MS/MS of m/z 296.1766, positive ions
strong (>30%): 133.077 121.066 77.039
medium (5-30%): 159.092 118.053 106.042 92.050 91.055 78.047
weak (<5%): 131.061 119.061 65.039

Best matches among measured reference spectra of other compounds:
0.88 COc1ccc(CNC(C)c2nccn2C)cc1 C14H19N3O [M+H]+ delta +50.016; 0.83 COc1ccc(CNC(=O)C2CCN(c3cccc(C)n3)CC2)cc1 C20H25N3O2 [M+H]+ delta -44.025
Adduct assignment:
[M+H]+
Enter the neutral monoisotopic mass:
295.1685
Neutral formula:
C18H21N3O
Ion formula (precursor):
C18H22N3O+
Exercise: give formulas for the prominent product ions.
159.092 C10H11N2+; 133.077 C8H9N2+; 121.066 C8H9O+; 118.053 C7H6N2+; 92.050 C6H6N+; 91.055 C7H7+; 78.047 C6H6+; 77.039 C6H5+
Name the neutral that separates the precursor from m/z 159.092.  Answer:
C8H11NO
Predicted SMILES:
COc1ccc(CNC(C)c2nc3ccccc3n2C)cc1
Instrument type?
Bruker timsTOF Pro 2
Collision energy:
60 eV
Collision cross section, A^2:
162.7
